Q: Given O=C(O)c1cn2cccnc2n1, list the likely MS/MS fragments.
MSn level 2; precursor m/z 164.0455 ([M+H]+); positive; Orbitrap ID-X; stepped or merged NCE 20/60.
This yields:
|n|M/Z|RelativeIntensity %|
|:-:|:-:|:-:|
|1|41.039|3|
|2|56.049|10|
|3|64.018|8|
|4|81.045|3|
|5|82.029|5|
|6|91.029|4|
|7|109.040|3|
|8|118.040|8|
|9|164.045|100|
